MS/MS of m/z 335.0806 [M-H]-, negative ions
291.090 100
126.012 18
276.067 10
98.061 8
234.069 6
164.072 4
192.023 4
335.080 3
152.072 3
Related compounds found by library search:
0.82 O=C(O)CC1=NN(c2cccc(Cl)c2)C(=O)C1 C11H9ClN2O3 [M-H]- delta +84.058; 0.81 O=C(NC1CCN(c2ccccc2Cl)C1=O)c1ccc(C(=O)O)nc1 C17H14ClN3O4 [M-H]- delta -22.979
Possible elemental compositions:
C16H17ClN2O4 (+0.6 ppm), C13H18ClFN2O5 (-2.8 ppm), C12H21ClN4OS2 (+10.0 ppm); 96 CHNOPSFCl formulas within 10 ppm
Which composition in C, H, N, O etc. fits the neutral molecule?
C16H17ClN2O4
Which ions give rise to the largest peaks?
291.090 C15H16ClN2O2-; 276.067 C14H13ClN2O2-; 126.012 C6H5ClN-
Which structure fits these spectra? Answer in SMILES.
CN(C(=O)C1(C(=O)O)CC1)C1CCN(c2ccccc2Cl)C1=O
MS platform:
Bruker timsTOF Pro 2
Collision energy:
20 eV
CCS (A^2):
192.0
